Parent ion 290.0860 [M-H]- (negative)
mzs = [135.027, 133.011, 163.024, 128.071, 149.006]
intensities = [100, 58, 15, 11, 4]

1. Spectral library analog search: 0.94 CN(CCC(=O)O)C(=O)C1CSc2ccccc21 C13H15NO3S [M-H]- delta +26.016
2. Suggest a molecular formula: C15H17NO3S
3. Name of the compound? 1-(2,3-dihydro-1-benzothiophene-3-carbonyl)piperidine-4-carboxylic acid
4. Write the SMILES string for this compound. O=C(O)C1CCN(C(=O)C2CSc3ccccc32)CC1
5. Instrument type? Bruker timsTOF Pro 2
6. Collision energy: 60 eV
7. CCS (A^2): 175.0
